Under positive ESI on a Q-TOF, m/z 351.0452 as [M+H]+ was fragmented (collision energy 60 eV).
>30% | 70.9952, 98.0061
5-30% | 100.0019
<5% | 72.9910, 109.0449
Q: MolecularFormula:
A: C13H13F3N2O2S2
Q: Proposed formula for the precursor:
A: C13H14F3N2O2S2+
Q: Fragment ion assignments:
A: 98.0061 C4H4NS+
Q: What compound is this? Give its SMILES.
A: Cc1ccc(S(=O)(=O)N(C)Cc2cscn2)cc1C(F)(F)F
